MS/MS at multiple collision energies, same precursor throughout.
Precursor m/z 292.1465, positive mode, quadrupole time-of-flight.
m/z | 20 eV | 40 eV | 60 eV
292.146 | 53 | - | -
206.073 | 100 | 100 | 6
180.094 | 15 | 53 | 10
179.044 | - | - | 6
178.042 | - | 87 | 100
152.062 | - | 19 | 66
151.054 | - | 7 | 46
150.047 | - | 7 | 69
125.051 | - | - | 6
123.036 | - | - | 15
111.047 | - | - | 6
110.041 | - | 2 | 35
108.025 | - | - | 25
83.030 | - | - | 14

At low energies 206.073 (C10H9FN3O+) dominates the spectrum; 178.042 (C8H5FN3O+) does so at high energies.
- Anyone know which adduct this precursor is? [M+H]+
- Assign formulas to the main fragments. 206.073 C10H9FN3O+; 180.094 C9H11FN3+; 178.042 C8H5FN3O+; 152.062 C7H7FN3+; 150.047 C7H5FN3+
- What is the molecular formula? C15H18FN3O2
- Write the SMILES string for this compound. CCn1c(NC(=O)C2CCOC2C)nc2cc(F)ccc21
